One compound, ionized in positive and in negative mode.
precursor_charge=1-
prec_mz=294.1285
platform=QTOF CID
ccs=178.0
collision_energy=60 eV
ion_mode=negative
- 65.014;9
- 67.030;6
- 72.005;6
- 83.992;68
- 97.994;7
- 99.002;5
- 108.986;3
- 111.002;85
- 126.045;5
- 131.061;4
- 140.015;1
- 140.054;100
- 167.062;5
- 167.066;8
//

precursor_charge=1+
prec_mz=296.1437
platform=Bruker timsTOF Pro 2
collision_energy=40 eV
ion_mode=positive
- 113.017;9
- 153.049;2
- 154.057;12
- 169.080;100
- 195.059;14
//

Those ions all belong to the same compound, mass 295.1358 from 294.1285 as [M-H]-, 295.1364 from 296.1437 as [M+H]+.
Formula	C14H21N3O2S
Fragments	from the [M+H]+ precursor, 195.059 C9H11N2OS+; 169.080 C8H13N2S+; 154.057 C7H10N2S+; 113.017 C4H5N2S+
Smiles	CC1OCCC1NC(=O)Nc1nc2c(s1)CCC2(C)C
